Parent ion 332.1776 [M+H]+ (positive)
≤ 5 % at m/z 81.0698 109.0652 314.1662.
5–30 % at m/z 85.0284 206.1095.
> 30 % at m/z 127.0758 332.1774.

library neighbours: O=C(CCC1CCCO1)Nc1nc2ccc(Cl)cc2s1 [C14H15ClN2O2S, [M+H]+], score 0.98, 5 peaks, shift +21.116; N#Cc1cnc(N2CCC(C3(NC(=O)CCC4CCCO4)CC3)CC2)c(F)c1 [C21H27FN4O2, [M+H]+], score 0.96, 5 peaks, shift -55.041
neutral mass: 331.1696
formula: C18H22FN3O2
smiles: C1CN(C(=O)CCC2CCCO2)CCN1c1ccc(C#N)cc1F
instrument: Bruker timsTOF Pro 2
collision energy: 20 eV
ccs: 185.2
